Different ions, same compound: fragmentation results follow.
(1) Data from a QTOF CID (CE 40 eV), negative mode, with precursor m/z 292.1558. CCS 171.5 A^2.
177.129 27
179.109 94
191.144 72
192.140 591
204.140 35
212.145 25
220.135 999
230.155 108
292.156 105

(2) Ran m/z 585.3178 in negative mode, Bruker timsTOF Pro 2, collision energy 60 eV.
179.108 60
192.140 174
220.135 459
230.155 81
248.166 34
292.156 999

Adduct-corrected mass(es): 293.1631 from 292.1558 as [M-H]-, 293.1625 from 585.3178 as [2M-H]-.
Question: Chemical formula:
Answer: C16H23NO4
Question: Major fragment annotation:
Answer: from the [2M-H]- precursor, 292.156 C16H22NO4-; 248.166 C15H22NO2-; 230.155 C15H20NO-; 220.135 C13H18NO2-; 192.140 C12H18NO-
Question: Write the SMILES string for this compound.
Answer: O=C(O)C1CC(O)CN1C(=O)C12CC3CC(CC(C3)C1)C2
